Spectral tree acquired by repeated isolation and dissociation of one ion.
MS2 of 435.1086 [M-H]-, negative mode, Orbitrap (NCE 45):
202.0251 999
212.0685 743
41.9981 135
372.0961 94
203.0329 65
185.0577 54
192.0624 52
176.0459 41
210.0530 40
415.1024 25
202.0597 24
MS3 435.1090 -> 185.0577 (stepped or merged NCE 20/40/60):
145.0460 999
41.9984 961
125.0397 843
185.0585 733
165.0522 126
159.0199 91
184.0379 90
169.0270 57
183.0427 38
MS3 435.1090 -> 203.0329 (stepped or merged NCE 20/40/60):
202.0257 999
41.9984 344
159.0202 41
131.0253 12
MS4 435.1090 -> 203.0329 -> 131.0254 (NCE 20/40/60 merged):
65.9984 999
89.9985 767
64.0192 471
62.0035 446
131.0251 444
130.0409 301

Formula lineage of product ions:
C20H15F4N4O3- -(C10H7FN4O3)-> C10H8F3-
State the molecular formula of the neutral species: C20H16F4N4O3
Give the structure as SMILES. Cc1cc(C(=O)N2CCC(F)(c3cccc(C(F)(F)F)c3)C2)nc2[nH]c(=O)[nH]c(=O)c12
